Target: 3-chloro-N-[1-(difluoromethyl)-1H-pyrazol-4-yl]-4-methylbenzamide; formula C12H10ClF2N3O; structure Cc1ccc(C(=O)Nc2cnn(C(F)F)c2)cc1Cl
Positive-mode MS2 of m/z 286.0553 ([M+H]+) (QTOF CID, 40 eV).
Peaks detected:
mass/charge	Rel. Int.
89.0392	7
99.0000	4
125.0157	93
153.0107	100
